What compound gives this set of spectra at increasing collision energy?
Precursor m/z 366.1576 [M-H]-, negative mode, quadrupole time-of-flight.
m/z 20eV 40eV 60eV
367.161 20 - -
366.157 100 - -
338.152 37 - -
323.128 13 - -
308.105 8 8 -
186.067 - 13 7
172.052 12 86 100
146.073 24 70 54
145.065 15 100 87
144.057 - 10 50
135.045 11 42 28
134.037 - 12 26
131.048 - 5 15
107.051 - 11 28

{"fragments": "145.065 C10H9O-, 144.057 C8H6N3-, 135.045 C8H7O2-, 131.048 C9H7O-, 107.051 C7H7O-", "formula": "C19H21N5O3", "smiles": "COc1ccc(CCC(=O)Nc2cc(-n3cnnn3)ccc2C)cc1OC"}
